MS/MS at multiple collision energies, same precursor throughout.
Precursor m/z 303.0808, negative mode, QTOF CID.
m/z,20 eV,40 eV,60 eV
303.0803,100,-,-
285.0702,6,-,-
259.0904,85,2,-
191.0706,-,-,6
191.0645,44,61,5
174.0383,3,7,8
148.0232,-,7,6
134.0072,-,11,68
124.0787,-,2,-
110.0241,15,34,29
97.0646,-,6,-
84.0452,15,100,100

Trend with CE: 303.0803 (C15H15N2O3S-) dominant early, 84.0452 (C4H6NO-) dominant late.
{"adduct": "[M-H]-", "formula": "C15H16N2O3S", "smiles": "O=C(O)C1CC1C(=O)NCCCc1nc2ccccc2s1"}
